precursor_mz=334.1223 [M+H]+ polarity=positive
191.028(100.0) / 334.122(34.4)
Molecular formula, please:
C16H19N3O3S
Structure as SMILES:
Cn1cc(C(=O)NC2CCC(C(=O)O)CC2)c(-c2cccs2)n1
Proposed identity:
4-[1-methyl-3-(thiophen-2-yl)-1H-pyrazole-4-amido]cyclohexane-1-carboxylic acid
Instrument:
Bruker timsTOF Pro 2
Energy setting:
20 eV
CCS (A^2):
178.2
